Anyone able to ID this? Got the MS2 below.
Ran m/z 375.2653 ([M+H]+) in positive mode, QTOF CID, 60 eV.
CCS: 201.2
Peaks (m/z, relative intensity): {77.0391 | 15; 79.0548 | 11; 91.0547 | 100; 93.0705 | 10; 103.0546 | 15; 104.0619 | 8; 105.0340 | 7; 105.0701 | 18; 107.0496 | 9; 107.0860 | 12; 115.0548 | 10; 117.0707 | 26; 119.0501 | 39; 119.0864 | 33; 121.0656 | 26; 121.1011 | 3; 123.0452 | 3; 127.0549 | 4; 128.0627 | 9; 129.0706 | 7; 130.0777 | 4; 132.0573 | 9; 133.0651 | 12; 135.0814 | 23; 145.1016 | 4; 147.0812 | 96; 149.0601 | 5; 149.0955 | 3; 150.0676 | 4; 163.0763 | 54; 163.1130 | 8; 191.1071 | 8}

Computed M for [M+H]+: 375.2653 - 1.0073 = 374.2580
Exam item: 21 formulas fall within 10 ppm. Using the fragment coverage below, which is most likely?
C15H34N8OS +1.1 ppm, 59%
C22H34N2O3 +2.9 ppm, 99%
C27H34O -7.9 ppm, 87%
C19H36ClFN4 -8.6 ppm, 60%
Anyone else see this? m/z 163.0763 fits C10H11O2+ from C22H34N2O3 but nothing from C27H34O.
Going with C22H34N2O3 here - most fragments fit it, +2.9 ppm off, RDBE 7.
Fragment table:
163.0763 C10H11O2+, loss of C12H24N2O
147.0812 C10H11O+, loss of C12H24N2O2
135.0814 C9H11O+, loss of C13H24N2O2
121.0656 C8H9O+, loss of C14H26N2O2
119.0864 C9H11+, loss of C13H24N2O3
119.0501 C8H7O+, loss of C14H28N2O2
117.0707 C9H9+, loss of C13H26N2O3
105.0701 C8H9+, loss of C14H26N2O3
91.0547 C7H7+, loss of C15H28N2O3; benzyl/tropylium
Fragment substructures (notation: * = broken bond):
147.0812 *Cc1cc2c(cc1*)CC(C)O2
135.0814 *c1cc2c(cc1*)OC(C)C2
What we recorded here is 4-({1-[(5-ethoxy-2-methyl-2,3-dihydro-1-benzofuran-6-yl)methyl]piperidin-4-yl}methyl)morpholine, with formula C22H34N2O3 and SMILES CCOc1cc2c(cc1CN1CCC(CN3CCOCC3)CC1)OC(C)C2.
